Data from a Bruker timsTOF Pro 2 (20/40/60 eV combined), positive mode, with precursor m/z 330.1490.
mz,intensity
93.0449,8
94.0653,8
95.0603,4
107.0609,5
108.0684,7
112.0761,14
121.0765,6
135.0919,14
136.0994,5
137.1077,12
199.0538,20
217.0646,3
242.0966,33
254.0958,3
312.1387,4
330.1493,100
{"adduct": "[M+H]+", "formula": "C14H23N3O4S", "groups": "alcohol; sulfonamide; morpholine; pyrazole", "smiles": "CC(O)C1CN(S(=O)(=O)c2c3c(nn2C)CCCC3)CCO1"}
